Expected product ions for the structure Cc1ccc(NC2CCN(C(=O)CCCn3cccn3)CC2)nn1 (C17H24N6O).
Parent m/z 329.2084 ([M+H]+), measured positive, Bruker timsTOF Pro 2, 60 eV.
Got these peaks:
STRONG at m/z 98.0601, 109.0765, 110.0717, 122.0716, 148.0872, 176.1195.
MEDIUM at m/z 69.0341, 81.0448, 93.0448, 95.0612, 134.0711, 137.0715, 162.1028.
WEAK at m/z 67.0536, 80.0495, 84.0809, 94.0528, 121.0773, 136.0509, 147.0798.
CCS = 174.0
